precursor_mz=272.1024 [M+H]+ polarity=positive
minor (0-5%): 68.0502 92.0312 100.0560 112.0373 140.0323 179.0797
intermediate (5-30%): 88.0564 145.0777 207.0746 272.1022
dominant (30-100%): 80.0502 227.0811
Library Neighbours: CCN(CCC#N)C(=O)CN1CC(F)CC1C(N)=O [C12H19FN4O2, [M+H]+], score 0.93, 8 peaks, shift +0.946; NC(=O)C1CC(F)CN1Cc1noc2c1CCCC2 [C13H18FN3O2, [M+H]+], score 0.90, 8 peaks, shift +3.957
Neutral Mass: 271.0944
Formula: C9H13F4N3O2
Smiles: NC(=O)C1CC(F)CN1CC(=O)NCC(F)(F)F
Instrument: Bruker timsTOF Pro 2
Collision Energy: stepped 20/40/60 eV
Ccs: 155.7
